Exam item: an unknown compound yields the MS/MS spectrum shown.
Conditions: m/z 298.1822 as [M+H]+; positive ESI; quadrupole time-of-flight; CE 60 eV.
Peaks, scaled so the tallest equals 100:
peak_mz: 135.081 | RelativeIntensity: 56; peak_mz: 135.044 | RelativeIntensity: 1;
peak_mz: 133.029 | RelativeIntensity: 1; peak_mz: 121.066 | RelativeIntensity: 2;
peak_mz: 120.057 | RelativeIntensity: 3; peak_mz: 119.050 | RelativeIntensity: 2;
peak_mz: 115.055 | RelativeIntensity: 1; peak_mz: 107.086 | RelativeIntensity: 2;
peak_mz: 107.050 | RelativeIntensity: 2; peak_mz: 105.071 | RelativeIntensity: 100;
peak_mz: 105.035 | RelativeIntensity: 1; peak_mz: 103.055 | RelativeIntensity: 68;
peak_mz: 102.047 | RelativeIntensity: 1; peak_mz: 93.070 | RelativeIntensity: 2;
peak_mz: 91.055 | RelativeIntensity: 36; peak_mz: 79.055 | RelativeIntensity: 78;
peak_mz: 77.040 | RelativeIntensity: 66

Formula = C16H24FNO3
Rdbe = 5
Groups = alcohol, methoxy, tertiary amine, benzene ring, pyrrolidine
Smiles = CCOCc1cc(CN2CC(F)CC2CO)ccc1OC
